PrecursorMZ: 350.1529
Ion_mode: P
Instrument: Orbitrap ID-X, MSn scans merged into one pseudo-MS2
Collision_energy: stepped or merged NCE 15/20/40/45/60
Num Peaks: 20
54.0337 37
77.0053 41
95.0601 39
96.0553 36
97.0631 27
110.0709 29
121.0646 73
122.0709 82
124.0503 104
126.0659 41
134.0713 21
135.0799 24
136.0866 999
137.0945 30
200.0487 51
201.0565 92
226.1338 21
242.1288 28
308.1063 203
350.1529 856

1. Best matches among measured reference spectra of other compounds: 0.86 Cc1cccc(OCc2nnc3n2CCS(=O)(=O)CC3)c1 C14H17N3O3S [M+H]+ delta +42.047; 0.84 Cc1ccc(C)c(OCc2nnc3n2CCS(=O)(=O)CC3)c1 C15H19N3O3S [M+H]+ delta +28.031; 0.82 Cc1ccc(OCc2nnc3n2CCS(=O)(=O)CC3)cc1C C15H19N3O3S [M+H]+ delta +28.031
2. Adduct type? [M+H]+
3. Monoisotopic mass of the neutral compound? 349.1460
4. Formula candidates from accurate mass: C17H23N3O3S (-1.1 ppm), C10H23N9OS2 (-3.1 ppm), C12H26F3N3OS2 (-3.8 ppm), C18H24NO4P (+3.8 ppm); 31 CHNOPSFCl formulas within 5 ppm
5. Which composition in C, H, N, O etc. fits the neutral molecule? C17H23N3O3S
6. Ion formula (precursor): C17H24N3O3S+
7. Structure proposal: Cc1ccc(C(C)C)c(OCc2nnc3n2CCS(=O)(=O)CC3)c1
